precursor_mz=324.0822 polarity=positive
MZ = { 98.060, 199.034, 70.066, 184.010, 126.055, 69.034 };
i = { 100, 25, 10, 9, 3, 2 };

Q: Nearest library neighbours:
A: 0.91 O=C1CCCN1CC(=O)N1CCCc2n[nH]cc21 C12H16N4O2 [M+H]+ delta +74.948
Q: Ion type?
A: [M+H]+
Q: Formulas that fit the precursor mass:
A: C10H17ClF3NO5 (+0.6 ppm), C13H13N3O7 (-1.3 ppm), C12H8F3N7O (+2.1 ppm), C14H14FN3O3S (+2.9 ppm), C16H12F3NO3 (-6.2 ppm); 76 CHNOPSFCl formulas within 10 ppm
Q: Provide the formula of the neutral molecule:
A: C14H14FN3O3S
Q: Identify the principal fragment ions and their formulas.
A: 199.034 C8H8FN2OS+, 184.010 C7H5FN2OS+, 126.055 C6H8NO2+, 98.060 C5H8NO+, 70.066 C4H8N+
Q: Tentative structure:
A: COc1cc(F)cc2sc(NC(=O)CN3CCCC3=O)nc12
Q: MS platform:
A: Bruker timsTOF Pro 2
Q: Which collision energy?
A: 40 eV
